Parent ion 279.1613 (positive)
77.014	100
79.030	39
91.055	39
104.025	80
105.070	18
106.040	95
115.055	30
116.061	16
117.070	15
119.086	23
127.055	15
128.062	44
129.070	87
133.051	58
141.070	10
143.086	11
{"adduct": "[M+H]+", "formula": "C17H18N4", "precursor_ion": "C17H19N4+", "fragments": "129.070 C10H9+, 106.040 C5H4N3+, 77.014 C4HN2+", "smiles": "Cc1ccc(C2CCN(c3cnc(C#N)cn3)C2)c(C)c1", "instrument": "Bruker timsTOF Pro 2", "collision_energy": "60 eV"}
